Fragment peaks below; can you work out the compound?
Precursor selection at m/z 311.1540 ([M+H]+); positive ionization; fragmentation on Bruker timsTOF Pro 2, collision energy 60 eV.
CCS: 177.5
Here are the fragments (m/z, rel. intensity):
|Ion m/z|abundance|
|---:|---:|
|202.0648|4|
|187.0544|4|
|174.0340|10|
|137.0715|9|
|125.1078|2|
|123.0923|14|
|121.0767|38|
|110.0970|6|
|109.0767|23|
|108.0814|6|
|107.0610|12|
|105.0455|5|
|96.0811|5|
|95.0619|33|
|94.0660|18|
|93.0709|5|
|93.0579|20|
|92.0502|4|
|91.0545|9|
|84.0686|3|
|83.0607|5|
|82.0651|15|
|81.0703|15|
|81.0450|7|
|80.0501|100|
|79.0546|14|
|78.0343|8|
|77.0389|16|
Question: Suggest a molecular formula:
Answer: C14H22N4O2S
Question: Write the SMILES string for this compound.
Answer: Cn1nc(C2CC2)cc1S(=O)(=O)N1CC2CCCC2(N)C1
Question: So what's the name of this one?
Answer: 2-[(3-cyclopropyl-1-methyl-1H-pyrazol-5-yl)sulfonyl]-octahydrocyclopenta[c]pyrrol-3a-amine
